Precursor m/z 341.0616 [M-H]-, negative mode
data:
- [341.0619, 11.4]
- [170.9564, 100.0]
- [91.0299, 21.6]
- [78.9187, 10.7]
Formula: C13H19BrN4O2
Smiles: CC(CN1CCOCC1)NC(=O)Nc1ccncc1Br
Instrument: Bruker timsTOF Pro 2
Collision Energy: 20/40/60 eV combined
Ccs: 173.3
